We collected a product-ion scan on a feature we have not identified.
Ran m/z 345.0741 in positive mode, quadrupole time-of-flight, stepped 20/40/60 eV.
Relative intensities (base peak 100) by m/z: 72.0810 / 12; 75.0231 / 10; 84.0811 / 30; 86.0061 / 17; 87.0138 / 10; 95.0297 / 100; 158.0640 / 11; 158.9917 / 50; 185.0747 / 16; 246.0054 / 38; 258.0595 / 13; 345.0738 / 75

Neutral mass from [M+H]+: 345.0741 - 1.0073 = 344.0668 Da.
Got 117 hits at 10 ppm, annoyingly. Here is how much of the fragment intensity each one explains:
C12H17ClF3N2O2P 0.0 ppm, 97%
C12H11F3N6OS +0.3 ppm, 100%
C14H17FN2O3S2 +1.0 ppm, 100%
C10H13F4N4O3P +2.0 ppm, 97%
C9H18ClFN6OS2 +3.5 ppm, 97%
Equally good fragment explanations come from C14H17FN2O3S2 and C12H11F3N6OS. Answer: C14H17FN2O3S2, with +1.0 ppm error and RDBE 7.
Annotated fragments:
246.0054 C9H9FNO2S2+, loss of C5H9NO
185.0747 C8H13N2OS+, loss of C6H5FO2S
158.9917 C6H4FO2S+, loss of C8H14N2OS
95.0297 C6H4F+, loss of C8H14N2O3S2
87.0138 C3H5NS+, loss of C11H13FNO3S
86.0061 C3H4NS+, loss of C11H14FNO3S
84.0811 C5H10N+, loss of C9H8FNO3S2
75.0231 C6H3+, loss of C8H15FN2O3S2
72.0810 C4H10N+, loss of C10H8FNO3S2
In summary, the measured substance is c1cc(S(=O)(=O)N2CSCC2C(=O)N2CCCC2)ccc1F, of composition C14H17FN2O3S2.
